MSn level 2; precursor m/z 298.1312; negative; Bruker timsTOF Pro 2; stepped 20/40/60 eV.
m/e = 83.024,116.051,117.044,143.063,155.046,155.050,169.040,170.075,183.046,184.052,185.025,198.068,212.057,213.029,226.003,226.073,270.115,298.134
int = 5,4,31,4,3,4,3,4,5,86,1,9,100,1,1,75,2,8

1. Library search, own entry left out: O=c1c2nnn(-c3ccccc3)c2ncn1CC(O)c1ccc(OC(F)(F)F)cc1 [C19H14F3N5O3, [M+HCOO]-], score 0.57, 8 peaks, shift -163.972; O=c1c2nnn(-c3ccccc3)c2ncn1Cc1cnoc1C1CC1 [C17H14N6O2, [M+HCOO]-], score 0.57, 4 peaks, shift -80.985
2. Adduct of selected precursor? [M-H]-
3. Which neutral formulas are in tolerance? C15H17N5O2 (+0.8 ppm), C11H22FNO7 (+1.5 ppm), C15H25NOS2 (+2.4 ppm), C8H22FN7S2 (+7.6 ppm), C9H22ClN5O4 (+8.2 ppm); 25 CHNOPSFCl formulas within 10 ppm
4. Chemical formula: C15H17N5O2
5. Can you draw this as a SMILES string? CC(C)C(O)Cn1cnc2c(nnn2-c2ccccc2)c1=O
